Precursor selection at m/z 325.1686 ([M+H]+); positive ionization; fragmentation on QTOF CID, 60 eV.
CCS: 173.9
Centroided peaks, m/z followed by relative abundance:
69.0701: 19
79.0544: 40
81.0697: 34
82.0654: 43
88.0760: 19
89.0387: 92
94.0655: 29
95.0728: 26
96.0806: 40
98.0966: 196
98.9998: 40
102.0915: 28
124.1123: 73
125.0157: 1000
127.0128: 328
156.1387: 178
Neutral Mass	324.1605
Precursor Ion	C17H26ClN2O2+
Fragments	156.1387 C9H18NO+, 125.0157 C7H6Cl+, 98.0966 C6H12N+
Diagnostic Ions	125.0157 = chlorobenzyl
Formula	C17H25ClN2O2
Rdbe	6
Groups	amide, methoxy, tertiary amine, benzene ring, piperidine, aryl chloride
Smiles	COCCN1CCC(CNC(=O)Cc2ccccc2Cl)CC1
